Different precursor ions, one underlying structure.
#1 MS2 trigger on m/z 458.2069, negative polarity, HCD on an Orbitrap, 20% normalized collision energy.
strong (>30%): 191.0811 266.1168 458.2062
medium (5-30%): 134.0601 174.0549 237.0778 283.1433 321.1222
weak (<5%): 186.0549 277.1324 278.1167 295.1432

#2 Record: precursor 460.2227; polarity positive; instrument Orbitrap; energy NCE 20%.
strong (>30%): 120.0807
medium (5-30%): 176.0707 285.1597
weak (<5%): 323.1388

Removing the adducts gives 459.2142 from 458.2069 as [M-H]-; 459.2154 from 460.2227 as [M+H]+.
1. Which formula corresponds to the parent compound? C27H29N3O4
2. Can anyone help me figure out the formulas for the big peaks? from the [M+H]+ precursor, 285.1597 C17H21N2O2+, 176.0707 C10H10NO2+, 120.0807 C8H10N+
3. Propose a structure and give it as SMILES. CCOc1ccc(NC(=O)C(Cc2ccccc2)NC(=O)CNC(=O)c2ccc(C)cc2)cc1
